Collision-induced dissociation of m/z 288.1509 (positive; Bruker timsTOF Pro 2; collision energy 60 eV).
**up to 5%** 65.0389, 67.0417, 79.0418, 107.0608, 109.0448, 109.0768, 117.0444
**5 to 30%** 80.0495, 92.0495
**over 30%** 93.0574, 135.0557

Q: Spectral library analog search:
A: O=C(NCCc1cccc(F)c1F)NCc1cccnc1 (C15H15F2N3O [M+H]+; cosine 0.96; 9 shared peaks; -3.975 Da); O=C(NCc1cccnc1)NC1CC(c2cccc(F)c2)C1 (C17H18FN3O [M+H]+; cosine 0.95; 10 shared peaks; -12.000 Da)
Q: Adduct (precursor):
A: [M+H]+
Q: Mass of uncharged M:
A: 287.1434
Q: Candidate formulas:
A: C8H20ClF2N7 (-0.2 ppm), C16H18FN3O (+0.8 ppm), C16H21N3S (-6.9 ppm), C10H20F3N3O3 (-7.1 ppm), C10H23ClFN3O3 (+8.4 ppm); 17 CHNOPSFCl formulas within 10 ppm
Q: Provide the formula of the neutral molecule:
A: C16H18FN3O
Q: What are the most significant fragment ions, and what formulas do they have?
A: 135.0557 C7H7N2O+, 107.0608 C6H7N2+, 93.0574 C6H7N+, 92.0495 C6H6N+, 80.0495 C5H6N+
Q: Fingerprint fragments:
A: 109.0448 = fluorobenzyl
Q: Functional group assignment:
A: urea, benzene ring, pyridine, aryl fluoride
Q: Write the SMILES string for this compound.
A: O=C(NCCCc1cccc(F)c1)NCc1cccnc1
